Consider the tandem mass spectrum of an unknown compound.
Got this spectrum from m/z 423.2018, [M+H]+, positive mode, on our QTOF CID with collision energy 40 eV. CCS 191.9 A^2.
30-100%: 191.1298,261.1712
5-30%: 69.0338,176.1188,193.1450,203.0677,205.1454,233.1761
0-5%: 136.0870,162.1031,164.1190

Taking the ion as [M+H]+, the neutral mass is 423.2018 - 1.0073 = 422.1945 Da.
formula_candidates=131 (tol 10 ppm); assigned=C21H25F3N4O2; error=+3.7 ppm; rdbe=10
The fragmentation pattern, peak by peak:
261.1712 C14H21N4O+, loss of C7H5F3O
233.1761 C13H21N4+, loss of C8H5F3O2
203.0677 C10H10F3O+, loss of C11H16N4O
193.1450 C10H17N4+, loss of C11H9F3O2
176.1188 C10H14N3+, loss of C11H12F3NO2
162.1031 C9H12N3+, loss of C12H14F3NO2
136.0870 C7H10N3+, loss of C14H16F3NO2
69.0338 C4H5O+, loss of C17H21F3N4O
Matched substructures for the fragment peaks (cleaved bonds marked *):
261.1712 *C(C)(C)C(=O)N1CCCC(c2n[nH]c(C3CC3)n2)C1
203.0677 *C(C)(C)Oc1ccc(C(F)(F)F)cc1
193.1450 *N1CCCC(c2n[nH]c(C3CC3)n2)C1
176.1188 *CCCC(C*)c1n[nH]c(C2CC2)n1
Best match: CC(C)(Oc1ccc(C(F)(F)F)cc1)C(=O)N1CCCC(c2n[nH]c(C3CC3)n2)C1 [C21H25F3N4O2]
